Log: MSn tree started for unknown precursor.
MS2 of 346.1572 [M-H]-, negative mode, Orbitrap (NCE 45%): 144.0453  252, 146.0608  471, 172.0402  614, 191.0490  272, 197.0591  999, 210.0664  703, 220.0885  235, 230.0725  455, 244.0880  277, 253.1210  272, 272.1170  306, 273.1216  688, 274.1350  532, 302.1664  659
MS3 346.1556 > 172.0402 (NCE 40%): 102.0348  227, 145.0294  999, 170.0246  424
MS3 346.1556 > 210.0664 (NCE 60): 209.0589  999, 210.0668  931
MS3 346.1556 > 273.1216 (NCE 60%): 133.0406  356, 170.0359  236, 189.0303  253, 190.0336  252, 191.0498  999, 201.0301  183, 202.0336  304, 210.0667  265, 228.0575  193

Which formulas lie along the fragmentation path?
C18H21FN3O3- -(C6H13FO2)-> C12H8N3O-
Determine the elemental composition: C18H22FN3O3
What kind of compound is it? Quinoline carboxylic acids
Annotation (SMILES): n1(CC)cc(C(=O)O)c(=O)c2c(N)c(F)c(NC3CCCCC3)cc21
